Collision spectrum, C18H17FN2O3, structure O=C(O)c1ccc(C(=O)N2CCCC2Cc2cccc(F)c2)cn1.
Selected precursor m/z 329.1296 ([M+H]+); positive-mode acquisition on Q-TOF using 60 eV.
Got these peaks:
# DOMINANT
109.046 [C7H6F+] / 185.065 / 159.061 [C11H8F+] / 188.088 [C12H11FN+] / 206.099 [C12H13FNO+]
# INTERMEDIATE
133.046 [C9H6F+] / 135.061 [C9H8F+] / 146.054 [C10H7F+] / 105.022 / 146.085 / 166.066 [C9H9FNO+] / 77.027 / 178.104 [C11H13FN+] / 171.051 [C11H6FN+] / 139.055 / 184.057 / 115.055 / 140.052 / 161.077 [C11H10F+] / 146.041 [C9H5FN+]
